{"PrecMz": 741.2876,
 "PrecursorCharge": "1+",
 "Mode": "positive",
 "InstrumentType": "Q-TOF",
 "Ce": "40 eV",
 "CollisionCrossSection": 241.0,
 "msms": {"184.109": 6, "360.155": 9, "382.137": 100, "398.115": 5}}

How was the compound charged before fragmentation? [2M+Na]+. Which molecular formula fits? C18H21N3O5. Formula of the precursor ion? C36H42N6NaO10+. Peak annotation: 382.137 C18H21N3NaO5+, 184.109 C8H14N3O2+. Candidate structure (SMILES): COC1CC(c2nc(C)no2)N(C(=O)CCc2cccc3c2OCO3)C1.
